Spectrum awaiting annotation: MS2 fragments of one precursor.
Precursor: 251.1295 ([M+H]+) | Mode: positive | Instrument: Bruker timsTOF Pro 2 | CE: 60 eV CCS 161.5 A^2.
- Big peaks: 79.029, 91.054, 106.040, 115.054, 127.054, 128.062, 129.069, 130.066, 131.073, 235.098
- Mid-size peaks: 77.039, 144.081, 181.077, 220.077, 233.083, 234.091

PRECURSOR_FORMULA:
C15H15N4+
Which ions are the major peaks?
130.066 C9H8N+; 128.062 C10H8+; 115.054 C9H7+; 91.054 C7H7+; 79.029 C4H3N2+
Q: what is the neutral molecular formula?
C15H14N4
Hydrogen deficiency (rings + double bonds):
11
Which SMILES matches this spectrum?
Cc1cccc2c1CN(c1nccnc1C#N)CC2
